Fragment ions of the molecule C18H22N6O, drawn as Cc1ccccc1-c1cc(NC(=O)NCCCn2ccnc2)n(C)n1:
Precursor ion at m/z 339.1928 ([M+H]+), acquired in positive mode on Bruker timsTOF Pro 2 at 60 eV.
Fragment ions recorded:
214.098 100 C12H12N3O+
83.024 43 C3H3N2O+
130.066 25
91.055 17 C7H7+
131.073 15
142.066 11 C10H8N+
199.073 10
156.068 10 C10H8N2+
159.057 10
171.089 9
157.077 8 C10H9N2+
